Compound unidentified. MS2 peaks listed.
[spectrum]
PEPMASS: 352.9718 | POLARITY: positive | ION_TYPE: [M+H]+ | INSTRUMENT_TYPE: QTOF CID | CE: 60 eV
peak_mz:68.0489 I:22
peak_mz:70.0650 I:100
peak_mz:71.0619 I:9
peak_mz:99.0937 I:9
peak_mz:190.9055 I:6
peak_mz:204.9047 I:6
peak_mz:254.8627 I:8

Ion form [M+H]+; neutral M computed as 352.9718 - 1.0073 = 351.9645.
Allowing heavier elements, C11H14BrClN2O2S fits at -0.8 ppm (RDBE 5).
Major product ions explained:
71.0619 C3H7N2+, loss of C8H8BrClO2S
70.0650 C4H8N+, loss of C7H7BrClNO2S; pyrrolinium (proline/pyrrolidine immonium)
68.0489 C4H6N+, loss of C7H9BrClNO2S
Proposed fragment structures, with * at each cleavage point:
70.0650 *C1CCNC1
68.0489 *C1CCNC1
Hence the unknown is C1NCCC1N(C)S(=O)(=O)c1ccc(Br)cc1Cl, corresponding to C11H14BrClN2O2S.
